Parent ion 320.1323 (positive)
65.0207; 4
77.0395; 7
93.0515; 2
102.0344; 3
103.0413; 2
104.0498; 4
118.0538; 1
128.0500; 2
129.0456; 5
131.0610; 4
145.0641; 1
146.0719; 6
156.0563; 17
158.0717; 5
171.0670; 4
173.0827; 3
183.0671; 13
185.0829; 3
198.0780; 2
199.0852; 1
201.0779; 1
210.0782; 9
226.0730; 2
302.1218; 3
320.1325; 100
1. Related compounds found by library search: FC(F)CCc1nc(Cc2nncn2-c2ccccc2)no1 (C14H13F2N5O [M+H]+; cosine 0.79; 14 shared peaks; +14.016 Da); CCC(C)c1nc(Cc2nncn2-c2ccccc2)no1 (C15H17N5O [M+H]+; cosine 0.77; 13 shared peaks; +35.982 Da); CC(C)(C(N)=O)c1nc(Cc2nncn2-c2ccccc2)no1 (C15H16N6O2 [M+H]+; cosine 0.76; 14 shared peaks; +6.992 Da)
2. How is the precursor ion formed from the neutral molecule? [M+H]+
3. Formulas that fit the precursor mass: C15H15F2N5O (+1.7 ppm), C9H20ClF2N5O3 (+8.6 ppm), C13H25Cl2F2NO (-9.7 ppm); 41 CHNOPSFCl formulas within 10 ppm
4. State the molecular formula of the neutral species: C15H15F2N5O
5. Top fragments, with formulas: 210.0782 C8H9FN5O+, 158.0717 C9H8N3+, 129.0456 C5H6FN2O+
6. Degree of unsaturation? 10
7. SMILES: CC(C)(c1nc(Cc2nncn2-c2ccccc2)no1)C(F)F
8. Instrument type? Bruker timsTOF Pro 2
9. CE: stepped 20/40/60 eV
10. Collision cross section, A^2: 174.1
